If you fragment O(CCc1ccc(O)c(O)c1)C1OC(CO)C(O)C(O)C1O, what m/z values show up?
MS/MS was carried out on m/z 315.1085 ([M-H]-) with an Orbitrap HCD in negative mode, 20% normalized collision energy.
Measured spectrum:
• 59.013(14)
• 71.013(9)
• 89.024(19)
• 101.024(13)
• 113.024(6)
• 119.035(14)
• 135.045(51)
• 315.107(100)
